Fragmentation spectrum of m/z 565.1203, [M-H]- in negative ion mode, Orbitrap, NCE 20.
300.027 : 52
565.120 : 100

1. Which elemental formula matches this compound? C25H26O15
2. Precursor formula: C25H25O15-
3. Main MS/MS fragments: 300.027 C15H8O7-
4. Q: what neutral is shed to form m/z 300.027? C10H17O8
5. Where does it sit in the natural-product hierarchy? Shikimates and Phenylpropanoids > Flavonoids
6. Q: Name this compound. Quercetin 3-xylosyl-(1->2)-alpha-L-arabinofuranoside
7. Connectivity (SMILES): c12cc(O)cc(O)c1c(=O)c(OC1OC(CO)C(O)C1OC1OCC(O)C(O)C1O)c(-c1ccc(O)c(O)c1)o2
8. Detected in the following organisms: Persoonia gunnii, Cenarrhenes nitida and others
